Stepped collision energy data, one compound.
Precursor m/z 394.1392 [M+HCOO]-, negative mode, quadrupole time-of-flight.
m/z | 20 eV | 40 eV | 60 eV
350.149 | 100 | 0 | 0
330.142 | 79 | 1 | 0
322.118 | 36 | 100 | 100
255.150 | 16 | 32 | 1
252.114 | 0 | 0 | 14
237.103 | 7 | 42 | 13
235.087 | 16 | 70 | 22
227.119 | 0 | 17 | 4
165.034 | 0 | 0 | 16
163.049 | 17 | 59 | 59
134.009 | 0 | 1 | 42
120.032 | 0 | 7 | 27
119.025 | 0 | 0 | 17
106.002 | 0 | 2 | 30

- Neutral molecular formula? C20H19N3O3
- Can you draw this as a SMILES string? O=C(O)CCc1ccc(NC(=O)c2cnn(Cc3ccccc3)c2)cc1
- Compound: 3-[4-(1-benzyl-1H-pyrazole-4-amido)phenyl]propanoic acid
